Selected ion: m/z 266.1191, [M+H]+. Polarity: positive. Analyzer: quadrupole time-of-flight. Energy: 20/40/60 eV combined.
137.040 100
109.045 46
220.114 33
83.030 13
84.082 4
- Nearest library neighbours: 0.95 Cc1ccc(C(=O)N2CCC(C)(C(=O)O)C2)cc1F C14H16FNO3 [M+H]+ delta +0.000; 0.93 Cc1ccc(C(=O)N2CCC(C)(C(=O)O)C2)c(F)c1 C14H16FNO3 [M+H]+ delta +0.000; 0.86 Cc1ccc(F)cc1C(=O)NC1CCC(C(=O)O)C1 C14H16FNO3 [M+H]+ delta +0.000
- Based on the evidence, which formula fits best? C14H16FNO3
- Are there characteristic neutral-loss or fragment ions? 109.045 = fluorobenzyl
- What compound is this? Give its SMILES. Cc1ccc(C(=O)NC2(C(=O)O)CCCC2)cc1F
